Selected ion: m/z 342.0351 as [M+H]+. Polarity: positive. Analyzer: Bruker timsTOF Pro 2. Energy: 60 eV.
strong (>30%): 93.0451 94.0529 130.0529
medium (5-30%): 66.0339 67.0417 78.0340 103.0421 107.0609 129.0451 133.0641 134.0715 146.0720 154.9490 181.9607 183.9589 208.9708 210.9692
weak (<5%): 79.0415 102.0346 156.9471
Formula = C15H12BrN5
Groups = aniline nitrogen, nitrile, benzene ring, pyridine, aryl bromide
Smiles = N#Cc1cc(Br)ccc1NCCc1nnc2ccccn12
Name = 5-bromo-2-[(2-{[1,2,4]triazolo[4,3-a]pyridin-3-yl}ethyl)amino]benzonitrile
